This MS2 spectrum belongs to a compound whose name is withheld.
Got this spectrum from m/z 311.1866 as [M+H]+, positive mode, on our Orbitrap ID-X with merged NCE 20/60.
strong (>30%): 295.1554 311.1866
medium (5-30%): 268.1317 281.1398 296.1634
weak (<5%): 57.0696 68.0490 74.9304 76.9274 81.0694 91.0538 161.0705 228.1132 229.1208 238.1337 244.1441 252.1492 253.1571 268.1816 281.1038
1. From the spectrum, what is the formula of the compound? C18H22N4O
2. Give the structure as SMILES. CC(C)(C)c1cc(Nc2ccc(C(N)=O)cc2)nc(C2CC2)n1
